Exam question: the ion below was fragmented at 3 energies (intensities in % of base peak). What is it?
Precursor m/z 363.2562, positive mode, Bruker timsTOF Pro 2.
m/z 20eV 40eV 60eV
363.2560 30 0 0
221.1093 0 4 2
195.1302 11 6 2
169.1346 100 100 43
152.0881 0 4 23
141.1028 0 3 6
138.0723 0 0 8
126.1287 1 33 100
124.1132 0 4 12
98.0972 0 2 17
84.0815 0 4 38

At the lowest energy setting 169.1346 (C9H17N2O+) is the base peak; at the highest, 126.1287 (C8H16N+) is.
1. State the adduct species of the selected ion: [M+H]+
2. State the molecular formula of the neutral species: C20H31FN4O
3. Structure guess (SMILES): CCCN1CCC(NC(=O)N2CCN(c3ccccc3F)CC2C)CC1
